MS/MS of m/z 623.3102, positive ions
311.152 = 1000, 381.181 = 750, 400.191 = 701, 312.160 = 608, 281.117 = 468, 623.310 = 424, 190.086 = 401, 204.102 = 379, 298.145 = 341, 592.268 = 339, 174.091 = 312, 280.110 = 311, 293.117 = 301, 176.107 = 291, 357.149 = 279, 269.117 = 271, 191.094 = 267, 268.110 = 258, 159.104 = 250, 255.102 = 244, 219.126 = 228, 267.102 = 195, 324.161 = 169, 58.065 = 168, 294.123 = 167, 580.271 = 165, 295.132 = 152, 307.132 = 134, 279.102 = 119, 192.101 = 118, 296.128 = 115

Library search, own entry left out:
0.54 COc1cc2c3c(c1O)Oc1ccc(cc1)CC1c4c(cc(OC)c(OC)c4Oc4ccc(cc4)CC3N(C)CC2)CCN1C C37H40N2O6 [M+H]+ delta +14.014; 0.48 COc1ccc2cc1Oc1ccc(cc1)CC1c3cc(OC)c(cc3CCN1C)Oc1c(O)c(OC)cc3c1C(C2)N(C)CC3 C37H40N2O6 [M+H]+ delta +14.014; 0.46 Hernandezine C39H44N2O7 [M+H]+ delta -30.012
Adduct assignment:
[M+H]+
Formula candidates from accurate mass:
C38H42N2O6 (-2.2 ppm), C22H47FN6O11S (+3.5 ppm), C20H47FN10O7S2 (-4.1 ppm); 273 CHNOPSFCl formulas within 5 ppm
Which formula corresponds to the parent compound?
C38H42N2O6
Which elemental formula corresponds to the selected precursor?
C38H43N2O6+
Which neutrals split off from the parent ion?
CH5N (methylamine) to 592.268
Give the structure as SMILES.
COc1cc2c3c(c1OC)Oc1ccc(cc1)CC1c4c(cc(OC)c(OC)c4Oc4ccc(cc4)CC3N(C)CC2)CCN1C
What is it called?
Cycleanine
Predominant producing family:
Menispermaceae
Instrument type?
Orbitrap ID-X
Energy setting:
45% (normalized)
